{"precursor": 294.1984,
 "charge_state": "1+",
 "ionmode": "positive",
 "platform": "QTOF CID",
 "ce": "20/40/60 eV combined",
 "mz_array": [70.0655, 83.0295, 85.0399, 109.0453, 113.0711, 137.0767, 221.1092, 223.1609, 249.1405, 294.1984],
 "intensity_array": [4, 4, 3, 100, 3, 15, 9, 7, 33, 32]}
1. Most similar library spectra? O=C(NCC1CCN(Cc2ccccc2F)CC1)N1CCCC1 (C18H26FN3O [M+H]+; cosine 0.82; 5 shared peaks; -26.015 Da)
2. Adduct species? [M+H]+
3. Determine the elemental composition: C16H24FN3O
4. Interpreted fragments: 249.1405 C14H18FN2O+; 137.0767 C9H10F+; 109.0453 C7H6F+
5. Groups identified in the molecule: secondary amine, urea, benzene ring, pyrrolidine, aryl fluoride
6. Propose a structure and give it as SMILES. C1(NCC(C)c2ccc(F)cc2)CCN(C(=O)NCC)C1
